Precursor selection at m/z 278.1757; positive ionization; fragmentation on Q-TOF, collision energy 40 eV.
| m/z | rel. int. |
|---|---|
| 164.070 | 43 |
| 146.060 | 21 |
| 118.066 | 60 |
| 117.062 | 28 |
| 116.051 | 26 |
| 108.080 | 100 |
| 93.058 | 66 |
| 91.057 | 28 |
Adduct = [M+H]+
Formula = C16H23NO3
Smiles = CC1CCCC(OCc2cccc(NC(=O)CO)c2)C1
